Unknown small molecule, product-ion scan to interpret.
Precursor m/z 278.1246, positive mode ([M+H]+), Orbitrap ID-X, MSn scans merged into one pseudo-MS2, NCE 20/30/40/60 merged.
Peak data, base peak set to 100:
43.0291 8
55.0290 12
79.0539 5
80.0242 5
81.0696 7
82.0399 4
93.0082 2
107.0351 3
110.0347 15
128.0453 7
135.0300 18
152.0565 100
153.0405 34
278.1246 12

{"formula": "C12H15N5O3", "smiles": "c12[nH]c(N)nc(=O)c1ncn2C1CC(O)C(CO)C1=C", "name": "Entecavir"}
